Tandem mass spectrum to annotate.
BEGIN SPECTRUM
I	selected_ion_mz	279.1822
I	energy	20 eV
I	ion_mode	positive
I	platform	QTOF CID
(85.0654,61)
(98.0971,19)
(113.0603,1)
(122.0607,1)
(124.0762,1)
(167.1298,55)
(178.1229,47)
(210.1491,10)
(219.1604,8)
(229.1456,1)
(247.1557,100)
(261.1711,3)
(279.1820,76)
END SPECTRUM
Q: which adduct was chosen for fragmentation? [M+H]+. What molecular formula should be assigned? C14H22N4O2. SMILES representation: COC1(C(=O)N2CCCC(Cn3cncn3)C2)CCC1.
